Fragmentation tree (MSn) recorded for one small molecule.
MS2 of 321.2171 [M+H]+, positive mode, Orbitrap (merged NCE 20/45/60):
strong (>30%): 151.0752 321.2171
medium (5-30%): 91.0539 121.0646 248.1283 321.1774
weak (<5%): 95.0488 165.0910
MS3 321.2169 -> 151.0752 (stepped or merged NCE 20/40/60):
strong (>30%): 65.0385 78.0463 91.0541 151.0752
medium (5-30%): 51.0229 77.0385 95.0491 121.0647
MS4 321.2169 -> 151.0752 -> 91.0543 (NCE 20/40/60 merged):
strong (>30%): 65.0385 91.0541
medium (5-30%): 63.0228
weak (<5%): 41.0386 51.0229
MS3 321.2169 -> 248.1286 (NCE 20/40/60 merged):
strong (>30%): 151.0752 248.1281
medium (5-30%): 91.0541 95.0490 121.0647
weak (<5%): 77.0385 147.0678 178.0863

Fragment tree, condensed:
C18H29N2O3+ -(C9H18N2O)-> C9H11O2+ -(C2H4O2)-> C7H7+
C18H29N2O3+ -(C4H11N)-> C14H18NO3+
Q: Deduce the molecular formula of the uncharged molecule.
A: C18H28N2O3
Q: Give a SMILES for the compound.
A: COc1cc(CN2CCC(C(=O)NC(C)(C)C)C2)cc(OC)c1
